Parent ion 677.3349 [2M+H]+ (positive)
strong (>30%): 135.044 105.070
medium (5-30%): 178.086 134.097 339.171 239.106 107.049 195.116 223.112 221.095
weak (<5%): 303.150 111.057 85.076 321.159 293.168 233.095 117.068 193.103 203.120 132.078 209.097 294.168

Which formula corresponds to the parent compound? C20H22N2O3
Main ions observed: 339.171 C20H23N2O3+; 303.150 C20H19N2O+; 178.086 C10H12NO2+; 135.044 C8H7O2+; 134.097 C9H12N+; 107.049 C7H7O+; 105.070 C8H9+
Suggested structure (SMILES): Cc1ccc(CN2CCC(NCc3ccc(C(=O)O)cc3)C2=O)cc1
Which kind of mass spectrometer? Bruker timsTOF Pro 2
Energy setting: 60 eV
Collision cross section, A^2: 259.1
